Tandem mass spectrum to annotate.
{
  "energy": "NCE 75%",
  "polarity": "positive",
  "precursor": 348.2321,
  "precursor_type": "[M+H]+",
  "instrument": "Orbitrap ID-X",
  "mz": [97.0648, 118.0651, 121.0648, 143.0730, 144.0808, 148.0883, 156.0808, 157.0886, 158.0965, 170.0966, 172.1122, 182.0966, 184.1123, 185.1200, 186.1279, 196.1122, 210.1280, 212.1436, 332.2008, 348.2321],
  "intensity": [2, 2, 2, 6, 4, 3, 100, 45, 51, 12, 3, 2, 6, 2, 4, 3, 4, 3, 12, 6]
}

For [M+H]+ the neutral molecule weighs 348.2321 - 1.0073 = 347.2248.
For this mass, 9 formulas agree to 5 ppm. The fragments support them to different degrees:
C24H29NO -0.3 ppm, 100%
C14H27F2N7O +0.9 ppm, 30%
C21H30FNO2 -3.6 ppm, 92%
C17H26FN7 +4.2 ppm, 93%
Anyone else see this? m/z 148.0883 fits C10H12O+ from C24H29NO but nothing from C17H26FN7.
We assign C24H29NO, which fits the MS/MS peaks best (-0.3 ppm; RDBE = 11).
Identify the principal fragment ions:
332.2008 C23H26NO+, loss of CH4
184.1123 C13H14N+, loss of C11H16O
170.0966 C12H12N+, loss of C12H18O
158.0965 C11H12N+, loss of C13H18O
157.0886 C11H11N+, loss of C13H19O
156.0808 C11H10N+, loss of C13H20O
143.0730 C10H9N+, loss of C14H21O
Observed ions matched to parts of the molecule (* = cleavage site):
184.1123 *CCC1(C)C(c2cccnc2)=CCC1*
170.0966 *CC1(C)C(c2cccnc2)=CCC1*
158.0965 *C1CC=C(c2cccnc2)C1(*)C
157.0886 *C1CC=C(c2cccnc2)C1(*)C
Assigned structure CC12CCC(=O)C=C1CCC1C2CCC2(C)C(c3cccnc3)=CCC12; molecular formula C24H29NO.
Some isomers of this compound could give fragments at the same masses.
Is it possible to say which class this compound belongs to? Androstane steroids
